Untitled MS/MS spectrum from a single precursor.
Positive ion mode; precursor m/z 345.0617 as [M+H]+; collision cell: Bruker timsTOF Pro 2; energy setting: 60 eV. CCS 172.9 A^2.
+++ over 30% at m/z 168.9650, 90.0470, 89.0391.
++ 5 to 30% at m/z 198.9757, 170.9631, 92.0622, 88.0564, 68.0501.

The [M+H]+ assignment implies a neutral mass of 345.0617 - 1.0073 = 344.0544 Da.
Allowing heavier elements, C14H18BrFN2O2 fits at +2.5 ppm (RDBE 6).
Peak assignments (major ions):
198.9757 C8H8BrO+, loss of C6H11FN2O
168.9650 C7H6Br+, loss of C7H13FN2O2
92.0622 C7H8+, loss of C7H11BrFN2O2
90.0470 C7H6+, loss of C7H13BrFN2O2
89.0391 C7H5+, loss of C7H14BrFN2O2
88.0564 C4H7FN+, loss of C10H12BrNO2
68.0501 C4H6N+, loss of C10H13BrFNO2
Pieces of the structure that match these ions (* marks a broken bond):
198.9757 *Cc1cc(Br)ccc1OC
168.9650 *Cc1cc(Br)ccc1*
88.0564 *C1CC(F)CN1
68.0501 *C1CNC(*)C1
Conclusion: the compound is COc1ccc(Br)cc1CN(C)C(=O)C1CC(F)CN1, formula C14H18BrFN2O2.
